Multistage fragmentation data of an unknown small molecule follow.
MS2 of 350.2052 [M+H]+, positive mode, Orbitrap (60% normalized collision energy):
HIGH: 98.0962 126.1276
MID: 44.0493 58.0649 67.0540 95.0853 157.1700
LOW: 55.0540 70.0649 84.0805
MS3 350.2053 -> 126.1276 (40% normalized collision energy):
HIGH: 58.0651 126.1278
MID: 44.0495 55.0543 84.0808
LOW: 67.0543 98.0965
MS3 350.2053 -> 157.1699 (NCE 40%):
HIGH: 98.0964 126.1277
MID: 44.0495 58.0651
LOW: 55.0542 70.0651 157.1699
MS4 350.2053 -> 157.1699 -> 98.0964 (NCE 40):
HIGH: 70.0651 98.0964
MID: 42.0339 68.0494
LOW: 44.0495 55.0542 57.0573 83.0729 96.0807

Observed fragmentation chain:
C16H27F3N3O2+ -(C8H11F3N2O2)-> C8H16N+
C16H27F3N3O2+ -(C7H6F3NO2)-> C9H21N2+ -(C3H9N)-> C6H12N+
{"formula": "C16H26F3N3O2", "smiles": "CN(CCC1CCCCN1C)C(=O)C1CCC(C(F)(F)F)NC1=O"}
